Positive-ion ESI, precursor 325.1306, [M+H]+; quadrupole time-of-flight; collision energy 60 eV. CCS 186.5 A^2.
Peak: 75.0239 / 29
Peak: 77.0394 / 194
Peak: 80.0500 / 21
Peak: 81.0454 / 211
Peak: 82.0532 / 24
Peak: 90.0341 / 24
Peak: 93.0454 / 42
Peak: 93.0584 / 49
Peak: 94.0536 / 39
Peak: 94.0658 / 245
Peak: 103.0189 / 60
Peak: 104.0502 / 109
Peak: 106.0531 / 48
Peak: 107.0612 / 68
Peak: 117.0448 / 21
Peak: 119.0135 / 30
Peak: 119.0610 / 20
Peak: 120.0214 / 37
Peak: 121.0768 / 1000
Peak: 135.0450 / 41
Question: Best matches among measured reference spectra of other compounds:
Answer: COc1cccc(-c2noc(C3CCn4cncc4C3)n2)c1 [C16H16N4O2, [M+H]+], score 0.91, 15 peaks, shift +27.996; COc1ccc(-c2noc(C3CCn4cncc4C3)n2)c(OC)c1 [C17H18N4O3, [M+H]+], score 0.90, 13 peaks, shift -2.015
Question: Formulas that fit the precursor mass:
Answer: C12H19F3N4OS (+0.5 ppm), C10H21F4N2O3P (+2.3 ppm), C17H16N4O3 (+3.3 ppm), C14H18ClFN6 (-10.0 ppm); 48 CHNOPSFCl formulas within 10 ppm
Question: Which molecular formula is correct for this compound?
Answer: C17H16N4O3
Question: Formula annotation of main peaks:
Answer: 121.0768 C7H9N2+, 94.0658 C6H8N+, 81.0454 C4H5N2+
Question: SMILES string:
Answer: c1cc(C(=O)OC)ccc1-c1noc(C2CCn3cncc3C2)n1
